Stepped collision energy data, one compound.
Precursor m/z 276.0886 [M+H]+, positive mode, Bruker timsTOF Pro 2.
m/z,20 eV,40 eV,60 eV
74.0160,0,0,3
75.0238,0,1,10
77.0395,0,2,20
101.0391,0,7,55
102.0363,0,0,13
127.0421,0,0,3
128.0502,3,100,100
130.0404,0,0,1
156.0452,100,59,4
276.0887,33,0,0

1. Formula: C15H9N5O
2. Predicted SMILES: c1cnc2c(-c3nc(-c4cnccn4)no3)cccc2c1
3. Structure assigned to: 8-[3-(pyrazin-2-yl)-1,2,4-oxadiazol-5-yl]quinoline
